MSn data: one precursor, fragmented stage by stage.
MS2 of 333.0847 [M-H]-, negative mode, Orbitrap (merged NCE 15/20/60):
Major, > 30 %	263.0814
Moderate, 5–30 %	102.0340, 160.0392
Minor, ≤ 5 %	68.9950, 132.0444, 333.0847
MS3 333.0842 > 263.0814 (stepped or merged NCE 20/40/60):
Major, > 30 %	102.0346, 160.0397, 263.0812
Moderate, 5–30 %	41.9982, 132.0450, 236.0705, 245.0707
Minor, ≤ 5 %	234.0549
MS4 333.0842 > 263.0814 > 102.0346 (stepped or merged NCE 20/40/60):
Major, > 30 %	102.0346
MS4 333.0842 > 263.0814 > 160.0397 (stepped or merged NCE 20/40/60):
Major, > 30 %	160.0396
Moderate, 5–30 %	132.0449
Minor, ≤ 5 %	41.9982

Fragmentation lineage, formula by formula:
C17H12F3N2O2- -(CHF3)-> C16H11N2O2- -(C9H7NO2)-> C7H4N-
C17H12F3N2O2- -(CHF3)-> C16H11N2O2- -(C7H5N)-> C9H6NO2-
Formula: C17H13F3N2O2
Smiles: N#Cc1cccc(C(=O)NCC(O)(c2ccccc2)C(F)(F)F)c1
